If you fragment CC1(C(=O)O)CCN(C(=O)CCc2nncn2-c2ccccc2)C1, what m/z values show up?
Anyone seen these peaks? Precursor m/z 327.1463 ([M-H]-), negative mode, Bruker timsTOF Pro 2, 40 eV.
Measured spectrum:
- Tall, over 30%: 81.0333 [C5H5O-] 117.0466 128.0722 [C6H10NO2-] 170.0724 [C10H8N3-] 172.0887 [C10H10N3-]
- Medium, 5 to 30%: 117.0349 122.0363 [C5H4N3O-] 198.0686 [C11H8N3O-] 215.0941 [C11H11N4O-]
- Short, up to 5%: 92.0511 [C6H6N-] 94.0411 [C4H4N3-] 171.0567 207.1249 [C10H15N4O-]
